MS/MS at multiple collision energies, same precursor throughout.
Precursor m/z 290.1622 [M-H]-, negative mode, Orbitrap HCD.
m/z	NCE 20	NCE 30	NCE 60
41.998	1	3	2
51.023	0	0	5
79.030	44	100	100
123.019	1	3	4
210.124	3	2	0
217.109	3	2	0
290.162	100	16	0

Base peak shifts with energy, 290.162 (C14H20N5O2-) first, then 79.030 (C4H3N2-) at the top of the ramp.
{"fragments": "79.030 C4H3N2-", "formula": "C14H21N5O2", "smiles": "CN(C)C(=O)CN1CCC(NC(=O)c2ccnnc2)CC1"}
